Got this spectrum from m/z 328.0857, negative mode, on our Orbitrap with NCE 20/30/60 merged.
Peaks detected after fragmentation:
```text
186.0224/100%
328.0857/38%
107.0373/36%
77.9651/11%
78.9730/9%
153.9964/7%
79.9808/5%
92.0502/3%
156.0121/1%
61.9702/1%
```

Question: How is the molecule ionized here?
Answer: [M-H]-
Question: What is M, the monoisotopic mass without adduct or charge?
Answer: 329.0933
Question: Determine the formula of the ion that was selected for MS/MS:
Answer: C14H18NO6S-
Question: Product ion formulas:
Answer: 186.0224 C7H8NO3S-, 153.9964 C6H4NO2S-, 107.0373 C6H5NO-, 92.0502 C6H6N-, 79.9808 H2NO2S-, 78.9730 HNO2S-, 77.9651 NO2S-
Question: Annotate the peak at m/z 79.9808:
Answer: H2NO2S-
Question: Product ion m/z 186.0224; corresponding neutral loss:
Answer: C7H10O3
Question: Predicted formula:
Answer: C14H19NO6S
Question: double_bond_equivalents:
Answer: 6
Question: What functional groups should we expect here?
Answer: carboxylic acid; methoxy; sulfonamide; benzene ring
Question: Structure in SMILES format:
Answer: COc1ccccc1S(=O)(=O)NCC1(C(=O)O)CCOCC1
